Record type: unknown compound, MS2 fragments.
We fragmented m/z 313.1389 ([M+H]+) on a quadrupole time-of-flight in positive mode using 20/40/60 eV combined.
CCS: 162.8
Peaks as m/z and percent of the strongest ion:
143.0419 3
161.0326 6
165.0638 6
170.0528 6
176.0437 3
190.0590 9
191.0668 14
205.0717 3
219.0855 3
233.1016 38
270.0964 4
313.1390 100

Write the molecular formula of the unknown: C13H15F3N6. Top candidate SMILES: CN(C)c1cc(C(F)(F)F)nc(N(C)Cc2ncccn2)n1.
